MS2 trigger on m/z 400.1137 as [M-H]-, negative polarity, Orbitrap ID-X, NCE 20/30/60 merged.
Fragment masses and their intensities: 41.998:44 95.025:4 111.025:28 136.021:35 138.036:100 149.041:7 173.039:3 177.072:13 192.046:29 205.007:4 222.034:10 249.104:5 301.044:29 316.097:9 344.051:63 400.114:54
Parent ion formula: C20H19FN3O3S-
What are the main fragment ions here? 344.051 C16H11FN3O3S-, 138.036 C7H5FNO-, 41.998 CNO-
Peak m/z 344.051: C16H11FN3O3S-
Which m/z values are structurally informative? 41.998 = cyanate
What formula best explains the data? C20H20FN3O3S
Identify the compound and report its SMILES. CC1(C)CC(NC(=O)CCc2nc(-c3cccs3)no2)c2ccc(F)cc2O1
